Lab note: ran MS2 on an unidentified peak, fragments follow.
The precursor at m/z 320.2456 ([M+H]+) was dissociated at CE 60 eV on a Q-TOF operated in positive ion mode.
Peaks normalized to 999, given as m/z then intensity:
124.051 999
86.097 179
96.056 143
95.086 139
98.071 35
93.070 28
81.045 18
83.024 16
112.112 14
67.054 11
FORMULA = C17H29N5O
SMILES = Cn1ccc(NC(=O)NCC2(N3CCCCC3)CCCCC2)n1
NAME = 3-(1-methyl-1H-pyrazol-3-yl)-1-{[1-(piperidin-1-yl)cyclohexyl]methyl}urea
